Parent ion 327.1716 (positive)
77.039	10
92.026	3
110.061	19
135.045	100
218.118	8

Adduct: [M+H]+
Candidate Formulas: C19H22N2O3 (+3.9 ppm), C11H26N4O5S (+5.9 ppm), C14H22F4N2O2 (+7.9 ppm); 39 CHNOPSFCl formulas within 10 ppm
Formula: C19H22N2O3
Fragments: 218.118 C13H16NO2+, 135.045 C8H7O2+, 110.061 C6H8NO+, 92.026 C6H4O+, 77.039 C6H5+
Name: 4-{[1-(2-methoxybenzoyl)piperidin-4-yl]oxy}-3-methylpyridine
Smiles: COc1ccccc1C(=O)N1CCC(Oc2ccncc2C)CC1
Instrument: Bruker timsTOF Pro 2
Collision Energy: 20/40/60 eV combined
Ccs: 187.7
